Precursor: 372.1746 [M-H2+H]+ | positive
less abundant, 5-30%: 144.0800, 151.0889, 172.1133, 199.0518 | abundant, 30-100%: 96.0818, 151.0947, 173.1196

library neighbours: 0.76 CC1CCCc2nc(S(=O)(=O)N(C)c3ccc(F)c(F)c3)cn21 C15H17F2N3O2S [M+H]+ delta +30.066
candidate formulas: C20H27N3O2S (+1.5 ppm), C13H24FN9OS (+5.7 ppm), C17H28F5NS (-8.8 ppm); 68 CHNOPSFCl formulas within 10 ppm
formula: C20H27N3O2S
fragments: 173.1196 C12H15N+, 172.1133 C12H14N+, 144.0800 C10H10N+
smiles: c1cc(C2CCN(S(=O)(=O)c3cn4c(n3)CCCC4C)C2)ccc1CC
instrument: Bruker timsTOF Pro 2
collision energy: 40 eV
ccs: 195.4
